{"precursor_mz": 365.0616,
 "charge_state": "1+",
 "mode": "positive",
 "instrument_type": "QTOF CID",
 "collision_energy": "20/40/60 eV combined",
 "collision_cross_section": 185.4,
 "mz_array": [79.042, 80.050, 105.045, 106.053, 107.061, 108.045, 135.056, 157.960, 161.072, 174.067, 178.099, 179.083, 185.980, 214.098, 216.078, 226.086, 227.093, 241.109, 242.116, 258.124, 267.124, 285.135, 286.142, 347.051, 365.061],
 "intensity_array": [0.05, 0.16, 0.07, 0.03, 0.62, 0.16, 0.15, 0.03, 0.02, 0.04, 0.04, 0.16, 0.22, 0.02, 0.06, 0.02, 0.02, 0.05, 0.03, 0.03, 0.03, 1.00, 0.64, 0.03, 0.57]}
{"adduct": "[M+H]+", "neutral_mass": "364.0535", "formula": "C15H17BrN4O2", "smiles": "CC1Cc2c(C(=O)NCc3ccncc3Br)n[nH]c2C(C)O1", "name": "rac-(5R,7S)-N-[(3-bromopyridin-4-yl)methyl]-5,7-dimethyl-1H,4H,5H,7H-pyrano[3,4-c]pyrazole-3-carboxamide"}
